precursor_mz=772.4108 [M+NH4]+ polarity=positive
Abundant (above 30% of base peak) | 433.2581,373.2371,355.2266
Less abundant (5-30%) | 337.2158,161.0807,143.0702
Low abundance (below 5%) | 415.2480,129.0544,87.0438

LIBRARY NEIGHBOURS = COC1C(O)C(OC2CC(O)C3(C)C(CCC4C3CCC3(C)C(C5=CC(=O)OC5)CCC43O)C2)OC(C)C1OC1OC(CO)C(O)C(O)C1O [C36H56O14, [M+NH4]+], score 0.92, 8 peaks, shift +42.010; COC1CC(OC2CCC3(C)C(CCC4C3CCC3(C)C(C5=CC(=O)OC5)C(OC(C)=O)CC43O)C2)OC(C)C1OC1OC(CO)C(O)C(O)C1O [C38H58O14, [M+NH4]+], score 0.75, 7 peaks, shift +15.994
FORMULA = C38H58O15
FRAGMENTS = 433.2581 C25H37O6+, 373.2371 C23H33O4+, 355.2266 C23H31O3+, 161.0807 C7H13O4+, 143.0702 C7H11O3+
RDBE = 10
CLASS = Steroid lactones
SMILES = CC12C(CCC3C1CCC1(C)C(C4=CC(=O)OC4)CCC31O)CC(OC1OC(CO)C(OC3OC(C)C(O)C(OC)C3O)C(O)C1O)CC2OC(C)=O
INSTRUMENT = Orbitrap ID-X
COLLISION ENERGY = NCE 15%
